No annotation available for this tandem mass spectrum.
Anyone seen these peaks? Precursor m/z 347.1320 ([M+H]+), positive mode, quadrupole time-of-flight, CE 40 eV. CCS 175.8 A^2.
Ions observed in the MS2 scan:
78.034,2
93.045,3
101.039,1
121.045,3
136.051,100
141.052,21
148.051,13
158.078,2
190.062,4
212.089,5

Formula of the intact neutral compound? C17H16F2N4O2. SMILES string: O=C(CCn1nc2ccccn2c1=O)NCCc1c(F)cccc1F. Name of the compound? N-[2-(2,6-difluorophenyl)ethyl]-3-{3-oxo-2H,3H-[1,2,4]triazolo[4,3-a]pyridin-2-yl}propanamide.
